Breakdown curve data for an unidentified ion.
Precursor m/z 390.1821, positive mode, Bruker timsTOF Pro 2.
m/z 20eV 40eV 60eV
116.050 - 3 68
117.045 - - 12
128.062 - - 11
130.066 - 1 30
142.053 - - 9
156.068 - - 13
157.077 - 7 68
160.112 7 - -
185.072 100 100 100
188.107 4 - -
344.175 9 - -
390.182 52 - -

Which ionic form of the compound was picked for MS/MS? [M+H]+
Write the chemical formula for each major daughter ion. 185.072 C11H9N2O+; 157.077 C10H9N2+; 156.068 C10H8N2+; 130.066 C9H8N+; 128.062 C10H8+; 116.050 C8H6N+
Which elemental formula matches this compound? C23H23N3O3
Propose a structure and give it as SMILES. Cc1ccnn1-c1ccc(C(=O)N2CCC(C(=O)O)(c3ccccc3)CC2)cc1
Name: 1-[4-(5-methyl-1H-pyrazol-1-yl)benzoyl]-4-phenylpiperidine-4-carboxylic acid
